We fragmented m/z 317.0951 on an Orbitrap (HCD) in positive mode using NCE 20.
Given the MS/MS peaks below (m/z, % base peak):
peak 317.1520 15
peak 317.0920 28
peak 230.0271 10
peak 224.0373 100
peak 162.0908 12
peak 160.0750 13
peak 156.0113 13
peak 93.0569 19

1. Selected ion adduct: [M+H]+
2. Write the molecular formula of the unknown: C16H16N2O3S
3. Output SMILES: O=C(Nc1ccc(S(=O)(=O)Nc2ccccc2)cc1)C1CC1
